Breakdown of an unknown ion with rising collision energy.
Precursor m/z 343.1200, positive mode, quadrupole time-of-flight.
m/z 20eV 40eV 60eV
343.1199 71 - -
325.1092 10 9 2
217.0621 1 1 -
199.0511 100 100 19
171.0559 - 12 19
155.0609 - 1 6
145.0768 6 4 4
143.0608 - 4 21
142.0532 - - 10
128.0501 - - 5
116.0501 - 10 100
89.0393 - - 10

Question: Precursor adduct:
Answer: [M+H]+
Question: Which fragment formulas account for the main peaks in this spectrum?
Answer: 199.0511 C11H7N2O2+, 171.0559 C10H7N2O+, 143.0608 C9H7N2+, 142.0532 C9H6N2+
Question: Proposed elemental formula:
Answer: C20H14N4O2
Question: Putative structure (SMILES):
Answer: O=C(Nc1cccc2cccnc12)c1ccc(-c2ccccn2)[nH]c1=O
